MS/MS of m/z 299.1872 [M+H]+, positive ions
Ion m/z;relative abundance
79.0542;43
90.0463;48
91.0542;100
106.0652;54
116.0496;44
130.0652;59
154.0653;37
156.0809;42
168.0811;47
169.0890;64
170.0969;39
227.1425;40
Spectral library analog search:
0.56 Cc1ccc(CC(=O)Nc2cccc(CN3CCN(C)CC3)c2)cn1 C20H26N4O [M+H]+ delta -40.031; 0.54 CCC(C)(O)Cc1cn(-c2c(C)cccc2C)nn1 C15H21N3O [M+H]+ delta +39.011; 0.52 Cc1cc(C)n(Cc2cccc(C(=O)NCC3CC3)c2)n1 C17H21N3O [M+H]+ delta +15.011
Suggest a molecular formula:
C17H22N4O
Major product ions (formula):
130.0652 C9H8N+, 116.0496 C8H6N+, 106.0652 C7H8N+, 91.0542 C7H7+, 90.0463 C7H6+
2D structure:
CCC(=O)NCc1cccc(-n2cc(C3CCCC3)nn2)c1
Instrument:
Orbitrap ID-X
CE:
60% (normalized)
